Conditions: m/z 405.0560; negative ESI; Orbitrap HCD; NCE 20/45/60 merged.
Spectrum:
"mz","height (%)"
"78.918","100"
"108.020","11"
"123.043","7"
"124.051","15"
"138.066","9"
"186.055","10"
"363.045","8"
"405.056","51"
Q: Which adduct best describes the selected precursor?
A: [M-H]-
Q: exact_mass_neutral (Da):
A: 406.0641
Q: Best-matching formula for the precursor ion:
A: C17H18BrN4O3-
Q: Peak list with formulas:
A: 363.045 C15H16BrN4O2-; 138.066 C6H8N3O-; 124.051 C5H6N3O-; 123.043 C5H5N3O-; 108.020 C4H2N3O-; 78.918 Br-
Q: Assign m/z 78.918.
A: Br-
Q: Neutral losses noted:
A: C2H2O (ketene) to 363.045
Q: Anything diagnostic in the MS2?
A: 78.918 = bromide
Q: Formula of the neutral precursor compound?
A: C17H19BrN4O3
Q: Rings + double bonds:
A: 10
Q: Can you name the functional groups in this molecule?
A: amide, methoxy, benzene ring, pyrrolidine, pyrazole, aryl bromide
Q: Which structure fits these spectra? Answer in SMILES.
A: COc1ccc(Br)c(C(=O)N2CCC(n3cc(NC(C)=O)cn3)C2)c1
